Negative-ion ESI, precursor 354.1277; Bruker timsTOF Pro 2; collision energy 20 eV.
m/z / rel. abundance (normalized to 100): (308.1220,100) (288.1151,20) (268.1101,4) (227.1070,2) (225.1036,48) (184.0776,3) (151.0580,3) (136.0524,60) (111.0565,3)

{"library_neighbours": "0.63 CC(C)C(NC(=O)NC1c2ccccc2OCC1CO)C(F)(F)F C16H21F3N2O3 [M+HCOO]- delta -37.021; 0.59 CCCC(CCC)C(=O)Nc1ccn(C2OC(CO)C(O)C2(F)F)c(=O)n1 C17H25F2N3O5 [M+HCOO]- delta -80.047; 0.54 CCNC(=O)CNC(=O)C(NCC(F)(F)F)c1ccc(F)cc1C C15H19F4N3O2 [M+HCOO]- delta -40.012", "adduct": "[M+HCOO]-", "formula": "C15H17F2N3O2", "smiles": "CCC(NC(=O)NCc1cc(C)no1)c1ccc(F)cc1F", "name": "1-[1-(2,4-difluorophenyl)propyl]-3-[(3-methyl-1,2-oxazol-5-yl)methyl]urea"}
